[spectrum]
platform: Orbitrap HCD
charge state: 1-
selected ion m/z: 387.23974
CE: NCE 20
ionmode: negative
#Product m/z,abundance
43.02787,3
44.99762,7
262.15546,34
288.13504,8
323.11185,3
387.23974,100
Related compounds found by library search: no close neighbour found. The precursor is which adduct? [M-H]-. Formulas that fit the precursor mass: C21H40O2S2 (+0.1 ppm), C21H32N4O3 (-1.1 ppm), C16H33ClN8O (+1.1 ppm), C15H33N8O2P (+1.6 ppm), C16H32F4N4O2 (+2.3 ppm); 17 CHNOPSFCl formulas within 5 ppm. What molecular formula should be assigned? C21H32N4O3. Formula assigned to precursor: C21H31N4O3-. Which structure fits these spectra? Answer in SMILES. CC(C)(C)C(=O)Nc1ccc(C(=O)NCCNC(=O)NC2CCCCC2)cc1. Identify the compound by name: N-(2-(3-cyclohexylureido)ethyl)-4-pivalamidobenzamide.
